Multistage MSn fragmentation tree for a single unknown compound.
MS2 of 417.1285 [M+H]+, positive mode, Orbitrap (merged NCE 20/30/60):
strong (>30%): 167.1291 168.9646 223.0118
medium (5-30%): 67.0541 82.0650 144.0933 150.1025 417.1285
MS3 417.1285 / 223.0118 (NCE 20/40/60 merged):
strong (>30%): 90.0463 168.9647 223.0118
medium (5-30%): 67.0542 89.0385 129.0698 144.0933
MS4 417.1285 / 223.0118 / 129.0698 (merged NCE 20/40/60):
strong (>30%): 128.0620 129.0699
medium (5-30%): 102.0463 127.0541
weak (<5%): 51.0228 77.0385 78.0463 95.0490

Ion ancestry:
C20H26BrN4O+, minus C9H14N4O gives C11H12Br+
Question: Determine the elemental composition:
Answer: C20H25BrN4O
Question: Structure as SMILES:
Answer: Cn1cnnc1C1CCN(C(=O)C2(c3cccc(Br)c3)CCCC2)CC1
